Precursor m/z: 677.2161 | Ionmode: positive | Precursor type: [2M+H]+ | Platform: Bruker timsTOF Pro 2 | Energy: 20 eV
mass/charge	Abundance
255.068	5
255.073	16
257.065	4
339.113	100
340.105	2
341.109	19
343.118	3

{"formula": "C14H16ClFN6O"}
